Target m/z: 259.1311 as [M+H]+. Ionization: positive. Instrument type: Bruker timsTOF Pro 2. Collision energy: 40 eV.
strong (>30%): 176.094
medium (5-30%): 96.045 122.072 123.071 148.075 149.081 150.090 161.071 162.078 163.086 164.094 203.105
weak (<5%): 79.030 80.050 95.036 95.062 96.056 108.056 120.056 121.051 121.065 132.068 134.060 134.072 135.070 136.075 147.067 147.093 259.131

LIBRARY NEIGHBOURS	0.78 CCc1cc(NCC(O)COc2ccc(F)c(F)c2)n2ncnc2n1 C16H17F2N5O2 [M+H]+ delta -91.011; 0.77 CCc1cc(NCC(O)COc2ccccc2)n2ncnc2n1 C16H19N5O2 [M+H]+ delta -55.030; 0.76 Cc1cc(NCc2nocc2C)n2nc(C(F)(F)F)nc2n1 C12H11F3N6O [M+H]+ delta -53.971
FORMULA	C12H14N6O
GROUPS	pyrimidine
NAME	5-ethyl-N-[(4-methyl-1,2-oxazol-3-yl)methyl]-[1,2,4]triazolo[1,5-a]pyrimidin-7-amine
SMILES	CCc1cc(NCc2nocc2C)n2ncnc2n1
